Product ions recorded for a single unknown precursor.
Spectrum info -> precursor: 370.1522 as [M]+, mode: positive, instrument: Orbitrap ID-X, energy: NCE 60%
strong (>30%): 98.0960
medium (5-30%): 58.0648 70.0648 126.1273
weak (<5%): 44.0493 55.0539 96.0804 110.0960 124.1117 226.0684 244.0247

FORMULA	C21H26N2S2
CLASS	Organoheterocyclic compounds > Benzothiazines > Phenothiazines
SMILES	CSc1ccc2c(c1)N(CCC1CCCCN1C)c1ccccc1S2
